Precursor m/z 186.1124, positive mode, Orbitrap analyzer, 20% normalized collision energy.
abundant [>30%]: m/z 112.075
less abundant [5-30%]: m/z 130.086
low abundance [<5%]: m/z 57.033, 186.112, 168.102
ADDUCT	[M+H]+
NEUTRAL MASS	185.1052
FORMULA	C9H15NO3
FRAGMENTS	130.086 C6H12NO2+; 112.075 C6H10NO+
SMILES	CCC(=O)NC1CCC(C(=O)O)C1
